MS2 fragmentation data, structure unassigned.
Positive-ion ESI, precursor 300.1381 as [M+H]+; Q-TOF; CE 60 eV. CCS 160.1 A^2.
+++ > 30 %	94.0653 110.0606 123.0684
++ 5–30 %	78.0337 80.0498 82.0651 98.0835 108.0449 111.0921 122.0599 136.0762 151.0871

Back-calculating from [M+H]+, 300.1381 - 1.0073 yields a neutral mass of 299.1308 Da.
formula_candidates=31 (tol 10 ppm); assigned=C13H21N3O3S; error=+1.5 ppm; rdbe=5
Fragment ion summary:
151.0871 C8H11N2O+, loss of C5H11NO2S
123.0684 C7H9NO+, loss of C6H13N2O2S
111.0921 C6H11N2+, loss of C7H11NO3S
110.0606 C6H8NO+, loss of C7H14N2O2S
94.0653 C6H8N+, loss of C7H14N2O3S
80.0498 C5H6N+, loss of C8H16N2O3S
78.0337 C5H4N+, loss of C8H18N2O3S
Fragmentation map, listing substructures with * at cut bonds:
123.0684 *Cc1ccn(C)c(=O)c1
111.0921 *CN1CCCN(*)CC1
110.0606 *c1ccn(C)c(=O)c1
ID: Cn1ccc(CN2CCCN(S(C)(=O)=O)CC2)cc1=O  FORMULA: C13H21N3O3S
